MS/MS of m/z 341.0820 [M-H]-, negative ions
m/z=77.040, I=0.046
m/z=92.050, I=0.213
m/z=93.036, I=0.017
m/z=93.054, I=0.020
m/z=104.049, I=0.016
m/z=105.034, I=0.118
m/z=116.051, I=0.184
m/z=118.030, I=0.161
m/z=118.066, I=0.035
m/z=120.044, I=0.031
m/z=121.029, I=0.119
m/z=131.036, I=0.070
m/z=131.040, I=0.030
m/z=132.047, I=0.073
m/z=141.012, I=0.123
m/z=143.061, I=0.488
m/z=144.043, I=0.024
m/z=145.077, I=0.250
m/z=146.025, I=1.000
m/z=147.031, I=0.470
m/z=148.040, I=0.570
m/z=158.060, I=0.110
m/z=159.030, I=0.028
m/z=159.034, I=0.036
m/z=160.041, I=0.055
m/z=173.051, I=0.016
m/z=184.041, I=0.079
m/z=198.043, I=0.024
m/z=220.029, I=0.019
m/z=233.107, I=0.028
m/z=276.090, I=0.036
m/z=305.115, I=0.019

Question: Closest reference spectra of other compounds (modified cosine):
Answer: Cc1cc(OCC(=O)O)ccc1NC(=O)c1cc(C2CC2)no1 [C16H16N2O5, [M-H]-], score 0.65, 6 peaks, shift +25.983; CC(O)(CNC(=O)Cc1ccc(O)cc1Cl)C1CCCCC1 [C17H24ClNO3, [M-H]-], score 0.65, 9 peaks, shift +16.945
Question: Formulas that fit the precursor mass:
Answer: C7H15F5N6O2S (-1.3 ppm), C8H17ClFN8O2P (+2.4 ppm), C17H15ClN4O2 (+2.7 ppm); 103 CHNOPSFCl formulas within 10 ppm
Question: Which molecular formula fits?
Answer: C17H15ClN4O2
Question: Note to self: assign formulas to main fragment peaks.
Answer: 148.040 C8H6NO2-; 146.025 C8H4NO2-; 143.061 C9H7N2-; 141.012 C7H6ClO-; 132.047 C8H6NO-; 118.030 C7H4NO-; 116.051 C8H6N-; 105.034 C7H5O-
Question: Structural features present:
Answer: amide, phenol, benzene ring, aryl chloride
Question: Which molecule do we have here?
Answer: 2-(2-chloro-4-hydroxyphenyl)-N-[(1-phenyl-1H-1,2,3-triazol-4-yl)methyl]acetamide
Question: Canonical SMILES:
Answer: O=C(Cc1ccc(O)cc1Cl)NCc1cn(-c2ccccc2)nn1
Question: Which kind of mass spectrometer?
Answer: Bruker timsTOF Pro 2
Question: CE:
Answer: 40 eV
Question: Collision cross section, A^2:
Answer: 173.2
